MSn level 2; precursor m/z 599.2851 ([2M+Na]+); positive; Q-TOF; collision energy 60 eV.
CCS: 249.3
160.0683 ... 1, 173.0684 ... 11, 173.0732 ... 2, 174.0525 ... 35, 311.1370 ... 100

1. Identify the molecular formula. C16H20N2O3
2. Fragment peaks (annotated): 311.1370 C16H20N2NaO3+; 174.0525 C8H9NNaO2+; 173.0684 C8H10N2NaO+
3. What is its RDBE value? 8
4. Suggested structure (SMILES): CCc1cccc(C(=O)NC2C3CCC(C3)C2C(=O)O)n1
